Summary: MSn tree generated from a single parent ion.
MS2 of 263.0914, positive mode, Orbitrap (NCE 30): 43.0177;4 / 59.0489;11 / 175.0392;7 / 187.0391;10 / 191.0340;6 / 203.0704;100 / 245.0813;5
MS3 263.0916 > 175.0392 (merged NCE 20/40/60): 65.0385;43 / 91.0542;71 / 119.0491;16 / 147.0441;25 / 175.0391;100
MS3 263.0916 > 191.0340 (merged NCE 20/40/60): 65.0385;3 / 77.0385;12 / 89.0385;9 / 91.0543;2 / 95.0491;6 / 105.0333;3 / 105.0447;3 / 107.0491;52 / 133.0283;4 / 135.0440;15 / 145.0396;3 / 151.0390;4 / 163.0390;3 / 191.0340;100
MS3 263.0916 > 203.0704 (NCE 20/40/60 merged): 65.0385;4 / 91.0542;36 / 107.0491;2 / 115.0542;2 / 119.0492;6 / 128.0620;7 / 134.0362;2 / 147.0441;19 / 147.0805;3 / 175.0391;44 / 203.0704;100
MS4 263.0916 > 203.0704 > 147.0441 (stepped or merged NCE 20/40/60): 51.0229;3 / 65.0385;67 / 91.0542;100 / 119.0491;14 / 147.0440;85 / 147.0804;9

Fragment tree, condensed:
C14H15O5+ -(C4H8O2)-> C10H7O3+
C14H15O5+ -(C4H8O)-> C10H7O4+
C14H15O5+ -(C2H4O2)-> C12H11O3+ -(C3H4O)-> C9H7O2+
{"adduct": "[M+H]+", "formula": "C14H14O5", "class": "Phenylpropanoids and polyketides > Coumarins and derivatives > Pyranocoumarins", "smiles": "CC1(C)Oc2ccc3ccc(=O)oc3c2C(O)C1O", "name": "Khellactone", "main_family": "Apiaceae"}
